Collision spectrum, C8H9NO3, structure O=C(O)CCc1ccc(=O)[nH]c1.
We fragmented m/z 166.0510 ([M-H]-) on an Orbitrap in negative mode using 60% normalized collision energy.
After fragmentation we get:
# s [above 30% of base peak]
41.9981, 94.0293
# m [5-30%]
120.0449
